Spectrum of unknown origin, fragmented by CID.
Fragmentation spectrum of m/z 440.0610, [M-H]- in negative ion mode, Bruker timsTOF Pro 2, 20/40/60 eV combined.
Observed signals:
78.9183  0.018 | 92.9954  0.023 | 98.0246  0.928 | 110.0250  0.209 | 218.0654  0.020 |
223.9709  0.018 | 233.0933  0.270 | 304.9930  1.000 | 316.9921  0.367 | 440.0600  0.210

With [M-H]- as the ion type, we get M = 440.0610 + 1.0073 = 441.0683.
Elemental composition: C21H20BrN3O3, -1.2 ppm, RDBE 13.
The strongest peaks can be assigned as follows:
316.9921 C14H10BrN2O2-, loss of C7H9NO
304.9930 C13H10BrN2O2-, loss of C8H9NO
233.0933 C12H13N2O3-, loss of C9H6BrN
110.0250 C5H4NO2-, loss of C16H15BrN2O
98.0246 C4H4NO2-, loss of C17H15BrN2O
Proposed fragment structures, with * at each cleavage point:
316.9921 *CC(CC(*)=O)C(=O)NCc1cc2cc(Br)ccc2[nH]1
304.9930 *C(=O)CC(*)C(=O)NCc1cc2cc(Br)ccc2[nH]1
233.0933 *NC(=O)C1CC(=O)N(c2ccc(OC)cc2)C1
110.0250 *C(=O)C1CC(=O)N(*)C1
Match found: C21H20BrN3O3 / COc1ccc(N2CC(C(=O)NCc3cc4cc(Br)ccc4[nH]3)CC2=O)cc1
